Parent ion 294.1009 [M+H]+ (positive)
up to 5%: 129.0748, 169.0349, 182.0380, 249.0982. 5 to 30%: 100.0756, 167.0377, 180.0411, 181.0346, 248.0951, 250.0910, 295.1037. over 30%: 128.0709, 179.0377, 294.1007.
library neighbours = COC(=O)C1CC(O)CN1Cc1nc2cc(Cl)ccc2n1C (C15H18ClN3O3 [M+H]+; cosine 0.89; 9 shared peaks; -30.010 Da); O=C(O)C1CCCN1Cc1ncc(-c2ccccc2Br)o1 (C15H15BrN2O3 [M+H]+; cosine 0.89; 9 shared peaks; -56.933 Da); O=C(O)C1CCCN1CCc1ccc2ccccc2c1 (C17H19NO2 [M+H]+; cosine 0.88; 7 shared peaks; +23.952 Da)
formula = C14H16ClN3O2
neutral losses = CH2O2 (formic acid (or H2O + CO)) to 248.0951
smiles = Cn1c(CN2CCCC2C(=O)O)nc2cc(Cl)ccc21
name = (2R)-1-[(5-chloro-1-methyl-1H-1,3-benzodiazol-2-yl)methyl]pyrrolidine-2-carboxylic acid
instrument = Bruker timsTOF Pro 2
collision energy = 20 eV
ccs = 165.4
